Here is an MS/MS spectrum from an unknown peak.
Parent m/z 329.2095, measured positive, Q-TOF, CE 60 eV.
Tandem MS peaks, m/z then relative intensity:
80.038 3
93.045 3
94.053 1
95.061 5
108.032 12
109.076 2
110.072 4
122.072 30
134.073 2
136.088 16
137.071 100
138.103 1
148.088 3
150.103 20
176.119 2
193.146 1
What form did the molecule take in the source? [M+H]+. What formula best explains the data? C17H24N6O. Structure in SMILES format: CCCc1cc(C(=O)N2CCCN(c3ccc(C)nn3)CC2)[nH]n1.
